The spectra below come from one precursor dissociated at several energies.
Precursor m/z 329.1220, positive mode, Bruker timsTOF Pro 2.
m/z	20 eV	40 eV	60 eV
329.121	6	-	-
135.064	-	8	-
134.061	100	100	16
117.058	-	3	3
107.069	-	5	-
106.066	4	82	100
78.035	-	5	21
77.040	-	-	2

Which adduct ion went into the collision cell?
[M+H]+
Anyone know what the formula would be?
C17H14F2N4O
Molecular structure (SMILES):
O=C(CCc1ccccn1)Nc1cc(-c2cccc(F)c2F)n[nH]1
